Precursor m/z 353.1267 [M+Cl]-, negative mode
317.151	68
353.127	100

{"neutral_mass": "318.1580", "formula": "C17H22N2O4", "smiles": "O=C(NC1(CO)CCOCC1)c1cccc(N2CCCC2=O)c1", "instrument": "Orbitrap ID-X", "collision_energy": "NCE 20"}
